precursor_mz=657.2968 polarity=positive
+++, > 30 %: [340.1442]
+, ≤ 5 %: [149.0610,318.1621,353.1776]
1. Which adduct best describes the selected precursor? [2M+Na]+
2. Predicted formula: C17H20FN3O2
3. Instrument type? Bruker timsTOF Pro 2
4. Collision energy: 40 eV
5. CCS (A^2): 227.7
